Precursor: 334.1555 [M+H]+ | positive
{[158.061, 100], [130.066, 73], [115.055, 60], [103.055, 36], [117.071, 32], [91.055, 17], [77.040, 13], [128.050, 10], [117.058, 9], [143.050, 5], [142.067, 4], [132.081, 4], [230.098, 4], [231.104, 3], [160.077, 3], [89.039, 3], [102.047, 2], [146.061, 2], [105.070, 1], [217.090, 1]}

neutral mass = 333.1477
candidate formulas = C14H24ClF4NO (-0.1 ppm), C20H19N3O2 (+1.5 ppm), C17H23ClF3N (+3.3 ppm), C9H25ClFN7OS (-9.5 ppm); 46 CHNOPSFCl formulas within 10 ppm
formula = C20H19N3O2
smiles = Cn1cc(C(=O)N2CCc3c(cccc3C(N)=O)C2)c2ccccc21
instrument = Bruker timsTOF Pro 2
collision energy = 60 eV
ccs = 182.6
